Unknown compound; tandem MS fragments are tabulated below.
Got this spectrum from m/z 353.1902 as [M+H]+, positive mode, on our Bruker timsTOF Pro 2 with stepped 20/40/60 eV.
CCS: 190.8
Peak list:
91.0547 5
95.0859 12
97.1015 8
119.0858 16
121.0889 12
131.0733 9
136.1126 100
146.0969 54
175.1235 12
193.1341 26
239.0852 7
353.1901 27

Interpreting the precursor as [M+H]+ gives M = 353.1902 - 1.0073, i.e. 352.1829 Da.
Accurate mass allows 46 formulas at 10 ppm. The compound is C18H28N2O3S (+2.4 ppm, 6 rings plus double bonds).
Can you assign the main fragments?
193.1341 C11H17N2O+, loss of C7H12O2S
146.0969 C10H12N+, loss of C8H17NO3S
136.1126 C9H14N+, loss of C9H15NO3S
121.0889 C8H11N+, loss of C10H18NO3S
119.0858 C9H11+, loss of C9H18N2O3S
Proposed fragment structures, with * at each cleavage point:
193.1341 *NCC(=O)Nc1c(C)cc(C)cc1C
136.1126 *Nc1c(C)cc(C)cc1C
119.0858 *c1c(C)cc(C)cc1C
Which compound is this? 2-(cyclohexylmethanesulfonamido)-N-(2,4,6-trimethylphenyl)acetamide, C18H28N2O3S, SMILES Cc1cc(C)c(NC(=O)CNS(=O)(=O)CC2CCCCC2)c(C)c1.
